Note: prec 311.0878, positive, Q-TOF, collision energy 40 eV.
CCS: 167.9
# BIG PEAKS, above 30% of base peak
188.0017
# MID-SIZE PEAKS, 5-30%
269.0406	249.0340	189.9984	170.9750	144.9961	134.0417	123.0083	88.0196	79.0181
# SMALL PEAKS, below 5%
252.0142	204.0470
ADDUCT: [M+H]+
CANDIDATE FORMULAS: C13H20ClFO3S (-0.2 ppm), C11H16F2N2O4S (+2.1 ppm), C16H19ClO2S (+3.5 ppm), C19H15FOS (-7.2 ppm), C8H16FN6O2PS (+9.1 ppm); 68 CHNOPSFCl formulas within 10 ppm
FORMULA: C11H16F2N2O4S
FRAGMENTS: 269.0406 C8H11F2N2O4S+, 249.0340 C8H10FN2O4S+, 188.0017 C6H6NO4S+, 170.9750 C6H3O4S+, 79.0181 C5H3O+
RDBE: 4
GROUPS: amide, sulfonamide, furan
SMILES: CCCN(CC(F)F)C(=O)c1cc(S(N)(=O)=O)c(C)o1
